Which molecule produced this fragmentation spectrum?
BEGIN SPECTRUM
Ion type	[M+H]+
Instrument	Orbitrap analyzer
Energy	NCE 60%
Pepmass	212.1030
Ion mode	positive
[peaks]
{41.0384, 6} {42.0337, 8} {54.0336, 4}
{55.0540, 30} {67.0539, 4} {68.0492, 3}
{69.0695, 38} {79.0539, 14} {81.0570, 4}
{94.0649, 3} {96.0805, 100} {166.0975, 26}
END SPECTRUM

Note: [M+H]+ assumed; M = 212.1030 - 1.0073 = 211.0957 Da.
Filtering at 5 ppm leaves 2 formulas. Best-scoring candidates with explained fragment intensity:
C9H13N3O3 +0.2 ppm, 100%
C7H15F2N3S +1.2 ppm, 82%
In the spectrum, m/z 166.0975 is attributed to C8H12N3O+ from C9H13N3O3, which C7H15F2N3S cannot reproduce.
Given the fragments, C9H13N3O3 is the most plausible formula (+0.2 ppm; RDBE 5).
So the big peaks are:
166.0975 C8H12N3O+, loss of formic acid (or H2O + CO) (CH2O2)
69.0695 C5H9+, loss of C4H5N3O3
67.0539 C5H7+, loss of C4H7N3O3
55.0540 C4H7+, loss of C5H7N3O3
41.0384 C3H5+, loss of C6H9N3O3
Assign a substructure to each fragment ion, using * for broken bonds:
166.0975 *Cn1nc2n(c1=O)CCCCC2
69.0695 *CCCCC*
67.0539 *CCCCC*
The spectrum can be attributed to 2-{3-oxo-2H,3H,5H,6H,7H,8H,9H-[1,2,4]triazolo[4,3-a]azepin-2-yl}acetic acid, C9H13N3O3, O=C(O)Cn1nc2n(c1=O)CCCCC2.
